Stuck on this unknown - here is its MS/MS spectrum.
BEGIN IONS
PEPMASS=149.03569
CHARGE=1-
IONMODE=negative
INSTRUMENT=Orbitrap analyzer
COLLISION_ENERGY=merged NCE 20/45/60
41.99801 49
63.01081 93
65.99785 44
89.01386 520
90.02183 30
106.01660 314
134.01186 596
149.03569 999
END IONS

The [M-H]- assignment implies a neutral mass of 149.03569 + 1.0073 = 150.0430 Da.
No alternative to C7H6N2O2 lies within 5 ppm; its error is +0.3 ppm and RDBE is 6.
Fragment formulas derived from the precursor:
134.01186 C6H2N2O2-, loss of a methyl radical (CH3)
106.01660 C5H2N2O-, loss of C2H3O
90.02183 C5H2N2-, loss of C2H3O2
89.01386 C5HN2-, loss of C2H4O2
63.01081 C4HN-, loss of C3H4NO2
41.99801 CNO-, loss of C6H5NO; cyanate
Occurrence, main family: Euphorbiaceae
Spectrum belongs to 3-Pyridinecarbonitrile, 1,2-dihydro-4-methoxy-2-oxo- (C7H6N2O2); structure given as COc1cc[nH]c(=O)c1C#N.
